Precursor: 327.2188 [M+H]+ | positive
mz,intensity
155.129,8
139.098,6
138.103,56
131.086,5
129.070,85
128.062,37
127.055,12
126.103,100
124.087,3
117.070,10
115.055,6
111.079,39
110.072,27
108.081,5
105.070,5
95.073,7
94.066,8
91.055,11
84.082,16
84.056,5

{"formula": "C19H26N4O", "fragments": "138.103 C7H12N3+; 129.070 C10H9+; 128.062 C10H8+; 127.055 C10H7+; 126.103 C6H12N3+; 111.079 C7H11O+; 110.072 C5H8N3+; 84.082 C5H10N+", "diagnostic_ions": "91.055 = benzyl/tropylium", "smiles": "CC(C)c1nnc(CNC(=O)CC2CCc3ccccc3C2)n1C", "name": "N-{[4-methyl-5-(propan-2-yl)-4H-1,2,4-triazol-3-yl]methyl}-2-(1,2,3,4-tetrahydronaphthalen-2-yl)acetamide", "instrument": "Bruker timsTOF Pro 2", "collision_energy": "60 eV", "ccs": "177.4"}
